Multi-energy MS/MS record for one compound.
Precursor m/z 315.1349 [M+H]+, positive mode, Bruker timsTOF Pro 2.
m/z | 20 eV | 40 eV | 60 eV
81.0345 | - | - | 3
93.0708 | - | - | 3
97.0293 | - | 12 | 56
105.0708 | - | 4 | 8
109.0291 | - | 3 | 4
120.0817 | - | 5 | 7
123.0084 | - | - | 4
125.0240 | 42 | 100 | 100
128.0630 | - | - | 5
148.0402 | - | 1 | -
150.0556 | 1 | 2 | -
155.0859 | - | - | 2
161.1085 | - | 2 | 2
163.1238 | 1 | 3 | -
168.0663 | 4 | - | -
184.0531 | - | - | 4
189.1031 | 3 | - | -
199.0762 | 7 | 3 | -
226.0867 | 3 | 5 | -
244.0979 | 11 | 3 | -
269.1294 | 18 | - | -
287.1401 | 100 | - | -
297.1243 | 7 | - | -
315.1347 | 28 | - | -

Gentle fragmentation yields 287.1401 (C16H19N2O3+) as the main ion, while stronger fragmentation makes 125.0240 (C6H5O3+) the main ion.
1. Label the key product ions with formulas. 287.1401 C16H19N2O3+, 269.1294 C16H17N2O2+, 244.0979 C14H14NO3+, 125.0240 C6H5O3+, 97.0293 C5H5O2+
2. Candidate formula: C17H18N2O4
3. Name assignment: 2-{[2-(3-methylphenyl)-3-oxopiperazin-1-yl]methyl}furan-3-carboxylic acid
4. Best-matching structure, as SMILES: C1CN(Cc2occc2C(=O)O)C(c2cccc(C)c2)C(=O)N1
